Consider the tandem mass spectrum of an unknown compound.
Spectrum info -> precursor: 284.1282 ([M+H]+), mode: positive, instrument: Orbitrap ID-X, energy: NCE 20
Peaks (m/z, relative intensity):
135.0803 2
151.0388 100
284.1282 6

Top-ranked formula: C17H17NO3
Identify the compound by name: N-(1-phenylcyclopropyl)-4H,6H,7H-furo[3,4-c]pyran-1-carboxamide
Inferred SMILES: O=C(NC1(c2ccccc2)CC1)c1occ2c1CCOC2
